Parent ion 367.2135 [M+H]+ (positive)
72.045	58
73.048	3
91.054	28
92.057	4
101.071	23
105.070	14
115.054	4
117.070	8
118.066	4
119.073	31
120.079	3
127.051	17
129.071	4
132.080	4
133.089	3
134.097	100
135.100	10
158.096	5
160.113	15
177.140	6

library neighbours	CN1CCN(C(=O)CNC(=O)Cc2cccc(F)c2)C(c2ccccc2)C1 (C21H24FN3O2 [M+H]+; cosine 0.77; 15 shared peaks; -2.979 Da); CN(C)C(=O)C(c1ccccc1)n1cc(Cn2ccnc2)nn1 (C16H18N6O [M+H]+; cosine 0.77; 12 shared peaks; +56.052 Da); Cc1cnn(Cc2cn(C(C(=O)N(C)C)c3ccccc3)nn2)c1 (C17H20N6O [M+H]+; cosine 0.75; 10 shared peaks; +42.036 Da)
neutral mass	366.2056
candidate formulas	C12H28FN8O2P (+1.5 ppm), C21H26N4O2 (+1.8 ppm), C20H30O6 (+5.4 ppm); 42 CHNOPSFCl formulas within 10 ppm
formula	C21H26N4O2
diagnostic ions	91.054 = benzyl/tropylium
smiles	CN1CCN(C(=O)CNC(=O)NCc2ccccc2)C(c2ccccc2)C1
instrument	Bruker timsTOF Pro 2
collision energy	60 eV
ccs	185.2
